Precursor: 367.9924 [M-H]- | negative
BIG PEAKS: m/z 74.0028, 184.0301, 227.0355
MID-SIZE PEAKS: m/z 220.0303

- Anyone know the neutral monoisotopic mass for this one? 368.9996
- Which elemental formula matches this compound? C14H7Cl2F2N5O
- Give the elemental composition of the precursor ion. C14H6Cl2F2N5O-
- Molecular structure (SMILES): O=c1c(Cl)c(Cl)cnn1-c1cc(Nc2c(F)cccc2F)ncn1
- MS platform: Orbitrap ID-X
- CE: NCE 60%
